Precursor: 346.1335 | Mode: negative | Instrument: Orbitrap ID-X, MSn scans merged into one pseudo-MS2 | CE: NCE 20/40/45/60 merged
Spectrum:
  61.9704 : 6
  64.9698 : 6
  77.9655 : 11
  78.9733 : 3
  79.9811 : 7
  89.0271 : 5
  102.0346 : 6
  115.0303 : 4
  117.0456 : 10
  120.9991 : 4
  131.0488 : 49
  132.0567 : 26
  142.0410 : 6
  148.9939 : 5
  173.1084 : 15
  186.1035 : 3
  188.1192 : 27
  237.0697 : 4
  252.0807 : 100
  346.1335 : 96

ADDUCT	[M-H]-
FRAGMENTS	252.0807 C11H14N3O2S-; 173.1084 C11H13N2-; 117.0456 C7H5N2-; 102.0346 C7H4N-; 79.9811 H2NO2S-; 77.9655 NO2S-; 64.9698 HO2S-; 61.9704 NOS-
FORMULA	C16H21N5O2S
RDBE	9
SMILES	CCCCNc1cc(C#N)ccc1S(=O)(=O)NCCc1cn[nH]c1
